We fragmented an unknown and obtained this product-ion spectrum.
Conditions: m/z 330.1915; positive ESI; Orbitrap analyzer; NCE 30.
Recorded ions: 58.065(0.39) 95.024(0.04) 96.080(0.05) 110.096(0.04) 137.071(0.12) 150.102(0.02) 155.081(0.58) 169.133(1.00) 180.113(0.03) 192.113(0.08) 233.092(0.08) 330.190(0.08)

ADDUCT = [M+H]+
NEUTRAL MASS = 329.1852
PRECURSOR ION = C17H24N5O2+
FRAGMENTS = 169.133 C9H17N2O+; 137.071 C7H9N2O+; 96.080 C6H10N+; 95.024 C4H3N2O+; 58.065 C3H8N+
FORMULA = C17H23N5O2
RDBE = 9
GROUPS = amide, tertiary amine, pyridine, piperidine
NAME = N-[(1-{[5-(5-methylpyridin-3-yl)-1,2,4-oxadiazol-3-yl]methyl}piperidin-3-yl)methyl]acetamide
SMILES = CC(=O)NCC1CCCN(Cc2noc(-c3cncc(C)c3)n2)C1
